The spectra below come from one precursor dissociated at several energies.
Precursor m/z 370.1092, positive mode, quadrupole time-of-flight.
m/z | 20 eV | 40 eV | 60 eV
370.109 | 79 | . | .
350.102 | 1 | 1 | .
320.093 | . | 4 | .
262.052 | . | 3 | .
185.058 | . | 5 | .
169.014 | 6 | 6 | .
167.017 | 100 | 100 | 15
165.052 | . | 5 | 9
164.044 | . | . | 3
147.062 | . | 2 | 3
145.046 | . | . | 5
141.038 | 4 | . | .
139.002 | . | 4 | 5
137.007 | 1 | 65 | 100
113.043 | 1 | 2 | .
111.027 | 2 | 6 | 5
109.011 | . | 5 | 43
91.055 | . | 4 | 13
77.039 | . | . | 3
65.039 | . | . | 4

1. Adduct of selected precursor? [M+H]+
2. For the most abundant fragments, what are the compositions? 167.017 C8H7O2S+
3. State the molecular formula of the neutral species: C18H18F3NO2S
4. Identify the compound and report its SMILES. O=C(NC(CCc1ccccc1)C(F)(F)F)c1cc2c(s1)CCOC2
